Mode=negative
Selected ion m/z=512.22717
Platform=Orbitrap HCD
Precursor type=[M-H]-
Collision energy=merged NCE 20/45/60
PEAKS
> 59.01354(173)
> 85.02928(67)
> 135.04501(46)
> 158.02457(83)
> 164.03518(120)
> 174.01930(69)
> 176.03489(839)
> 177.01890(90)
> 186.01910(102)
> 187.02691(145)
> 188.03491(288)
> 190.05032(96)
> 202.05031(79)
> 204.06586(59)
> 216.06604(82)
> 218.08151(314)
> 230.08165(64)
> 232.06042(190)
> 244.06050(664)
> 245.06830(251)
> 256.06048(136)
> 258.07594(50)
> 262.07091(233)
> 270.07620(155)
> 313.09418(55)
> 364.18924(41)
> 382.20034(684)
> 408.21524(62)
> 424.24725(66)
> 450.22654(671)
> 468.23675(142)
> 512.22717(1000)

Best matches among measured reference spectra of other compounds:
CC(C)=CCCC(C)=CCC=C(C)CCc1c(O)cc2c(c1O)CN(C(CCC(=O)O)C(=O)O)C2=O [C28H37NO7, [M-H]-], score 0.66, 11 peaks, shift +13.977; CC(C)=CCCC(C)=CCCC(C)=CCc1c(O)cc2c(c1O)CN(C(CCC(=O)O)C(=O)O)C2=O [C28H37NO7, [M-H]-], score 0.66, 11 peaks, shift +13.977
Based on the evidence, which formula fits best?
C28H35NO8
What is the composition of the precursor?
C28H34NO8-
Are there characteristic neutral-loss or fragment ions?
59.01354 = acetate or sugar cross-ring ion
Functional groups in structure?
carboxylic acid; lactam; alcohol; benzene ring; prenyl
Putative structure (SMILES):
CC(C)=CCCC1(C)Oc2cc3c(c4c2C2C(O4)C(C)(O)CCC21)CN(C(CCC(=O)O)C(=O)O)C3=O
